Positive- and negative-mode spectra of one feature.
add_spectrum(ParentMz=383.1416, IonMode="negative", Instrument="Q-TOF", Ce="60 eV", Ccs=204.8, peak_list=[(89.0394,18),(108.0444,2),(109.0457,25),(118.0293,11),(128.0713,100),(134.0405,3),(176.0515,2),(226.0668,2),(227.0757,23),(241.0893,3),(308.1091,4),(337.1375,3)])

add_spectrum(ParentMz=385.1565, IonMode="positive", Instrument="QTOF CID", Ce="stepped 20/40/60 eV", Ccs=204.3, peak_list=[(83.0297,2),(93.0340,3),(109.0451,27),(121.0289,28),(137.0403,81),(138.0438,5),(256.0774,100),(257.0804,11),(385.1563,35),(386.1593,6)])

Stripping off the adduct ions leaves 384.1489 from 383.1416 as [M-H]-, 384.1492 from 385.1565 as [M+H]+.
{"formula": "C21H21FN2O4", "fragments": "from the [M+H]+ precursor, 256.0774 C15H11FNO2+; 137.0403 C8H6FO+; 121.0289 C7H5O2+; 109.0451 C7H6F+", "smiles": "Cc1cc(F)cc(C(=O)Nc2ccc(C(=O)N3CCC(C(=O)O)CC3)cc2)c1", "name": "1-[4-(3-fluoro-5-methylbenzamido)benzoyl]piperidine-4-carboxylic acid"}
